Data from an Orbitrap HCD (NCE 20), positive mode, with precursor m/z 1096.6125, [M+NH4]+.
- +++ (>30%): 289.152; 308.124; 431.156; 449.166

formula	C51H82N8O17
precursor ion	C51H86N9O17+
class	Amino acids, peptides, and analogues
np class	Amino acids and Peptides > Oligopeptides > Cyclic peptides
smiles	O=C1C(C(C)O)NC(=O)C(NC(=O)CCCCCCCCC(C)CC(C)CC)CC(O)C(O)NC(=O)C2C(O)C(C)CN2C(=O)C(C(O)CC(N)=O)NC(=O)C(C(O)C(O)c2ccc(O)cc2)NC(=O)C2CC(O)CN12
name	Pneumocandin A0
reported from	Glarea lozoyensis
